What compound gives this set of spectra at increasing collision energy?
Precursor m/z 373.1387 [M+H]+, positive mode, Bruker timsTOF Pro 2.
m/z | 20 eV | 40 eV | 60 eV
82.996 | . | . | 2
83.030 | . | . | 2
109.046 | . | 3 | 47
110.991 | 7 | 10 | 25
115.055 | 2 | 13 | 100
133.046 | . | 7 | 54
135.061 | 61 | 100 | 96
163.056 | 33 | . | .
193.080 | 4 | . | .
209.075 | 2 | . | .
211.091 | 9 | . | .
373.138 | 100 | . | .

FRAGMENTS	163.056 C10H8FO+; 135.061 C9H8F+; 133.046 C9H6F+; 109.046 C7H6F+
FORMULA	C20H21FN2O2S
SMILES	O=C(c1ccsc1)N1CCCN(C(=O)C2(c3ccc(F)cc3)CC2)CC1
